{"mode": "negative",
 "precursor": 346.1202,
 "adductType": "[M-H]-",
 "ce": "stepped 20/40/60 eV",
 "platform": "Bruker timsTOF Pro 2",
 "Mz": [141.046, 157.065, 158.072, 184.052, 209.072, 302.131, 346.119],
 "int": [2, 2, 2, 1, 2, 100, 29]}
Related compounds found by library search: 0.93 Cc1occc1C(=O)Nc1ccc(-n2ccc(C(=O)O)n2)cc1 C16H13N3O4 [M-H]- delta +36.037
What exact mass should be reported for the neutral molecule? 347.1270
Which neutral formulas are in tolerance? C20H17N3O3 (+1.4 ppm), C11H27FN3O2PS2 (+2.4 ppm), C12H27ClNO6P (+3.0 ppm), C15H15F2N7O (-9.0 ppm); 75 CHNOPSFCl formulas within 10 ppm
Formula: C20H17N3O3
Assign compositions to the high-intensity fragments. 302.131 C19H16N3O-
Observed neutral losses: CO2 (carbon dioxide) to 302.131
Deduced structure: CC1(C(=O)Nc2ccnn2-c2ccccc2)Cc2ccccc2C(=O)O1
Which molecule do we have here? 3-methyl-1-oxo-N-(1-phenyl-1H-pyrazol-5-yl)-3,4-dihydro-1H-2-benzopyran-3-carboxamide
